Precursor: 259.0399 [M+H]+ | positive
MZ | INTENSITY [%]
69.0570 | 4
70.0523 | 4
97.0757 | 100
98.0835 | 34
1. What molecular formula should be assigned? C11H12Cl2N2O
2. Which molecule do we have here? Lofexidine
3. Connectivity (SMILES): CC(Oc1c(Cl)cccc1Cl)C1=NCCN1
4. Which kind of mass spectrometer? Orbitrap ID-X
5. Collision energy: 60% (normalized)
